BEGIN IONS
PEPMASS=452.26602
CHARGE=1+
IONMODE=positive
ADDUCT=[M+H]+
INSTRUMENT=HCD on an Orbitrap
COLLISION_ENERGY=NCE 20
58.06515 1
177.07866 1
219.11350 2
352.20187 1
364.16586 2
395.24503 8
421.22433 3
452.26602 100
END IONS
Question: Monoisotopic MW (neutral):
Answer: 451.2583
Question: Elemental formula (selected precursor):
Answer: C25H34N5O3+
Question: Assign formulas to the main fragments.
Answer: 421.22433 C24H29N4O3+, 395.24503 C23H31N4O2+
Question: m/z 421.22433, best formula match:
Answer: C24H29N4O3+
Question: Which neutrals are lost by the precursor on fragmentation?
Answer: CH5N (methylamine) to 421.22433
Question: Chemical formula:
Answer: C25H33N5O3
Question: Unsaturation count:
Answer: 12
Question: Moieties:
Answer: methoxy, tertiary amine, aniline nitrogen, urea, benzene ring, piperazine
Question: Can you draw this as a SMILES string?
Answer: CNC(=O)N1N=C(c2ccc(N3CCN(C)CC3)cc2)c2cc(OC)c(OC)cc2CC1C
Question: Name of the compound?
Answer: (rac)-BAY1238097
